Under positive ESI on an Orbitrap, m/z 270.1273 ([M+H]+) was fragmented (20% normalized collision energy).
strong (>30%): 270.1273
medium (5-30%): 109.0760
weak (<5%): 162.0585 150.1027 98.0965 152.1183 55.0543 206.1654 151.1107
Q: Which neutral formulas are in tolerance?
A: C10H13F2N7 (-0.1 ppm), C12H19N3O2S (+0.8 ppm), C7H20ClN7S (+4.0 ppm); 10 CHNOPSFCl formulas within 5 ppm
Q: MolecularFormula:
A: C12H19N3O2S
Q: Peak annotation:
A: 162.0585 C6H12NO2S+, 150.1027 C8H12N3+, 109.0760 C6H9N2+
Q: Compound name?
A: 5-(but-3-ene-1-sulfonyl)-1-methyl-1H,4H,5H,6H,7H,8H-pyrazolo[4,3-c]azepine
Q: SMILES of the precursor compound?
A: C=CCCS(=O)(=O)N1CCCc2c(cnn2C)C1
